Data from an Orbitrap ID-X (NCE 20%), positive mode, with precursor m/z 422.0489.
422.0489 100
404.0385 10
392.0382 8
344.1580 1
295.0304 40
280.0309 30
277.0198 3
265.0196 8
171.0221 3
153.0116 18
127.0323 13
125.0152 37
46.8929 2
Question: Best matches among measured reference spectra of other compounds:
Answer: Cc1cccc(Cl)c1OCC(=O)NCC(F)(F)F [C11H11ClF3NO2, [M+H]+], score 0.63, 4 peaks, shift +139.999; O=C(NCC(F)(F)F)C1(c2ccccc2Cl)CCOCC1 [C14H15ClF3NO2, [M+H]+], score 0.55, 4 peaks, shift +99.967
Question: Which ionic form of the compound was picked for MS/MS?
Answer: [M+H]+
Question: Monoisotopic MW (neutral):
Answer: 421.0419
Question: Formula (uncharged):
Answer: C19H17Cl2N3O2S
Question: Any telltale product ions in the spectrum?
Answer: 125.0152 = chlorobenzyl
Question: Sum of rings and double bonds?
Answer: 12
Question: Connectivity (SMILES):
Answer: O=C(CSc1ncc(CO)n1Cc1ccc(Cl)cc1)Nc1cccc(Cl)c1
